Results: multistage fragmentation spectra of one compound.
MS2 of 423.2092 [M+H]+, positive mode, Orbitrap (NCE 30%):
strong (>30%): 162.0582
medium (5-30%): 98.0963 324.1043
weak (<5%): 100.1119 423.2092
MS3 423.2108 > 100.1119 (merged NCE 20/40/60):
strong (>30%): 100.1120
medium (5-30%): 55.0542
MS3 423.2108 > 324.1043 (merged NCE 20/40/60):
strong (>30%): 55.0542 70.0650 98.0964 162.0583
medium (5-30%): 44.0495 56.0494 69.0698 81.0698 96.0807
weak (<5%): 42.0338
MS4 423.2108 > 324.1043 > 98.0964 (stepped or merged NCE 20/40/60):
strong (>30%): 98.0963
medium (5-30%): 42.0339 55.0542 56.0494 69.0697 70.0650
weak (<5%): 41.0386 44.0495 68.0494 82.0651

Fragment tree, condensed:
C17H35N4O4S2+ -(C11H21N3O4S2)-> C6H14N+
C17H35N4O4S2+ -(C6H13N)-> C11H22N3O4S2+ -(C5H10N2O4S2)-> C6H12N+
Formula	C17H34N4O4S2
Smiles	O=S(=O)(N1CCCCCC1)N1CCCN(S(=O)(=O)N2CCCCCC2)CC1
